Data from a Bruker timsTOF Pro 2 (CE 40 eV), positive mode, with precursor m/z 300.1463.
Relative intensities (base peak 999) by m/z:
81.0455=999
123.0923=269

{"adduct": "[M+H]+", "formula": "C15H17N5O2", "smiles": "CC(C)n1ccc(Cn2c(=O)c(C#N)cn(C3CC3)c2=O)n1"}
